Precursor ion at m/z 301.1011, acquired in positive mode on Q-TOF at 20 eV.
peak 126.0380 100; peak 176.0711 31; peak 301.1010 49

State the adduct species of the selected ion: [M+H]+
Give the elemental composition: C16H16N2O2S
Which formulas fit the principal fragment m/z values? 176.0711 C10H10NO2+; 126.0380 C6H8NS+
Predicted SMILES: COc1ccc2c(OCc3nc(C)c(C)s3)ccnc2c1
Title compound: 4-[(4,5-dimethyl-1,3-thiazol-2-yl)methoxy]-7-methoxyquinoline
